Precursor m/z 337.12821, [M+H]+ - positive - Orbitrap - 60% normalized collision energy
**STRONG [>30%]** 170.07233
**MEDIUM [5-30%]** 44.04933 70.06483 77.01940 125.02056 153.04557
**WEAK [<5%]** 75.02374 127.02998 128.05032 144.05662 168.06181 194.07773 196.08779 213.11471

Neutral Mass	336.1209
Formula	C13H16F4N4O2
Name	5-fluoro-6-methyl-2-[4-(4,4,4-trifluorobutanoyl)piperazin-1-yl]-3,4-dihydropyrimidin-4-one
Smiles	Cc1nc(N2CCN(C(=O)CCC(F)(F)F)CC2)[nH]c(=O)c1F
